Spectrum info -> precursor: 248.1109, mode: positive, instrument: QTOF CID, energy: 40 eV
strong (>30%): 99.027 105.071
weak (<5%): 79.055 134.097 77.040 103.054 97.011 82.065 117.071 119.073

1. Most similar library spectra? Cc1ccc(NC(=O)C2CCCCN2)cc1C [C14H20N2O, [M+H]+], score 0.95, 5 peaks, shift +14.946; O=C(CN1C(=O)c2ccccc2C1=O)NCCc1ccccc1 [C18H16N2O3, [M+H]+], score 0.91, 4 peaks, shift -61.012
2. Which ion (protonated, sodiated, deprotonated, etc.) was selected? [M+H-H2O]+
3. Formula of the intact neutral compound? C14H19NO2S
4. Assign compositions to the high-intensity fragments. 105.071 C8H9+, 99.027 C5H7S+, 79.055 C6H7+
5. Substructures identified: amide; alcohol; thioether; benzene ring
6. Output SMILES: Cc1ccc(CC(=O)NCC2(O)CCSC2)cc1
